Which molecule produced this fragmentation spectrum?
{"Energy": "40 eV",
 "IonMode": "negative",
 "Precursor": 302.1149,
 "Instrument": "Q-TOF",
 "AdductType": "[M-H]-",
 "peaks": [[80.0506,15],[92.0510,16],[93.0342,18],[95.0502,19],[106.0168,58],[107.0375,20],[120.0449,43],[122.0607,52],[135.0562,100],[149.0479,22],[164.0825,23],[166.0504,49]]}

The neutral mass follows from [M-H]- as 302.1149 + 1.0073 = 303.1222 Da.
Mass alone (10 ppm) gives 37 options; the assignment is C15H17N3O4, error +0.9 ppm, RDBE 9.
Observed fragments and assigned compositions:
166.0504 C8H8NO3-, loss of C7H8N2O
135.0562 C7H7N2O-, loss of C8H9NO3
122.0607 C7H8NO-, loss of C8H8N2O3
120.0449 C7H6NO-, loss of C8H10N2O3
106.0168 C5H2N2O-, loss of C10H14NO3
Conclusion: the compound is CCn1cc(CC(=O)N2CCc3occc3C2C(=O)O)cn1, formula C15H17N3O4.
